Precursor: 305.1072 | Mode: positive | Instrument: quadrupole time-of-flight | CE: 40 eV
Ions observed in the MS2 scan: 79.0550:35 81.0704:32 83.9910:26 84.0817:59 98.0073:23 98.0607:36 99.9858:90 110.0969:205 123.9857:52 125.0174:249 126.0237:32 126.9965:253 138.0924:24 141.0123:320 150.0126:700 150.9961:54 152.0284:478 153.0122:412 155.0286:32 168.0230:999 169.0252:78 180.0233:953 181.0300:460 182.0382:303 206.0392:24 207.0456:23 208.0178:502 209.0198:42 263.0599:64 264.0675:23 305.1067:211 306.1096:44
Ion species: [M+H]+
What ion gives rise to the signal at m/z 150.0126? C6H4N3S+
Which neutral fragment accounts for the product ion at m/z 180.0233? C7H11NO
Empirical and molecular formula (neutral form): C14H16N4O2S
Unsaturation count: 9
Which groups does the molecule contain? amide; pyrimidine
SMILES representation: C=CCN(CC=C)C(=O)Cn1cnc2snc(C)c2c1=O
What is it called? 2-{3-methyl-4-oxo-4H,5H-[1,2]thiazolo[5,4-d]pyrimidin-5-yl}-N,N-bis(prop-2-en-1-yl)acetamide
